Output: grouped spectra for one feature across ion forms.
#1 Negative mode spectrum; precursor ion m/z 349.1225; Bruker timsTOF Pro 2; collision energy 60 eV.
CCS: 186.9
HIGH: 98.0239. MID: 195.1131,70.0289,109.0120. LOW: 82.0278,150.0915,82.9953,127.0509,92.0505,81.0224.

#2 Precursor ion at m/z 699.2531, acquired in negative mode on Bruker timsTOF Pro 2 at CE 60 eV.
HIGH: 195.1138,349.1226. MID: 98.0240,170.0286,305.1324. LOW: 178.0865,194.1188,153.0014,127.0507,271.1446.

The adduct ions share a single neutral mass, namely 350.1298 from 349.1225 as [M-H]-, 350.1302 from 699.2531 as [2M-H]-.
1. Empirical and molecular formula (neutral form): C17H22N2O4S
2. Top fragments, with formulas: from the [M-H]- precursor, 195.1131 C10H15N2O2-, 109.0120 C6H5S-, 98.0239 C4H4NO2-, 82.0278 C4H4NO-, 70.0289 C3H4NO-
3. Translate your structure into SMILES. O=C(O)CC(NC(=O)C1CC(=O)N(C2CCCC2)C1)c1cccs1
